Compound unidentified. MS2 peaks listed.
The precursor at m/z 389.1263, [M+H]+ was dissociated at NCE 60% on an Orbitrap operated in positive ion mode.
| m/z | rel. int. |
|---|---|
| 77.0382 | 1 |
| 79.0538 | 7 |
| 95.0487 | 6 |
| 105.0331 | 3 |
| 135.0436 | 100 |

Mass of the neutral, [M+H]+ basis: 389.1263 - 1.0073 = 388.1190 Da
Elemental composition C20H21ClN2O4 (+0.1 ppm, RDBE 11), picked from 71 formulas within 5 ppm.
Assigned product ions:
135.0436 C8H7O2+, loss of C12H15ClN2O2; methylenedioxybenzyl or methoxybenzoyl
105.0331 C7H5O+, loss of C13H17ClN2O3
95.0487 C6H7O+, loss of C14H15ClN2O3
79.0538 C6H7+, loss of C14H15ClN2O4
Structural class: Benzodioxoles
Final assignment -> fipexide, C20H21ClN2O4, O=C(COc1ccc(Cl)cc1)N1CCN(Cc2ccc3c(c2)OCO3)CC1
